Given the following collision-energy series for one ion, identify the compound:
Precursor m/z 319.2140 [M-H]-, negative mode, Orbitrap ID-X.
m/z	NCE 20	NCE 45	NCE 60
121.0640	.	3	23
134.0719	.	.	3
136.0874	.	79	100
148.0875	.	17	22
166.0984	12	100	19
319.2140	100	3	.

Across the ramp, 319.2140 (C17H27N4O2-) is the base peak at the low end and 136.0874 (C7H10N3-) at the high end.
fragments: 166.0984 C8H12N3O-, 148.0875 C8H10N3-, 136.0874 C7H10N3-, 121.0640 C6H7N3-
formula: C17H28N4O2
smiles: C1CCC(CCCNC(=O)Cc2nc(C3CCOCC3)n[nH]2)C1
name: N-(3-cyclopentylpropyl)-2-[5-(oxan-4-yl)-4H-1,2,4-triazol-3-yl]acetamide
